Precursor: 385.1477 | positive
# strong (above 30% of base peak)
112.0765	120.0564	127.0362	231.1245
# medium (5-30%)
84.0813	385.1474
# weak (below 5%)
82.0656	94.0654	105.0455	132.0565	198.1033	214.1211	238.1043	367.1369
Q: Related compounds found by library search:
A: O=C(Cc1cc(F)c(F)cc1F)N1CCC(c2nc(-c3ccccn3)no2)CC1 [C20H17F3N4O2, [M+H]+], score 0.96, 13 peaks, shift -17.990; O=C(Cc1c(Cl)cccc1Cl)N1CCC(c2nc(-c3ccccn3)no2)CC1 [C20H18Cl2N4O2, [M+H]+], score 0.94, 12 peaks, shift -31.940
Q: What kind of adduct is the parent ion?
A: [M+H]+
Q: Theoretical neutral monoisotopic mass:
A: 384.1398
Q: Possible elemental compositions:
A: C20H18F2N4O2 (+1.7 ppm), C15H26F6S2 (+6.3 ppm), C11H22ClFN8O4 (-8.4 ppm), C19H26ClFN2OS (-8.9 ppm); 126 CHNOPSFCl formulas within 10 ppm
Q: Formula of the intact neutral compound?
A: C20H18F2N4O2
Q: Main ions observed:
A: 231.1245 C12H15N4O+, 127.0362 C7H5F2+, 112.0765 C6H10NO+
Q: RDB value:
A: 13
Q: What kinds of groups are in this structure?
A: amide; benzene ring; pyridine; piperidine; aryl fluoride
Q: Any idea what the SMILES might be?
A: O=C(Cc1cc(F)ccc1F)N1CCC(c2nc(-c3ccccn3)no2)CC1
Q: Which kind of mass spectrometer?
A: Bruker timsTOF Pro 2
Q: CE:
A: 40 eV
Q: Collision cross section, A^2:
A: 173.7
